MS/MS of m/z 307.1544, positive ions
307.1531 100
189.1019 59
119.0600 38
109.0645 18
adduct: [M+H]+
formula: C18H18N4O
precursor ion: C18H19N4O+
groups: ketone; aniline nitrogen; benzene ring
smiles: c1cc(Nn2c(C(C)=O)nnc2-c2ccc(C)cc2)ccc1C
instrument: Orbitrap ID-X
collision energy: NCE 20
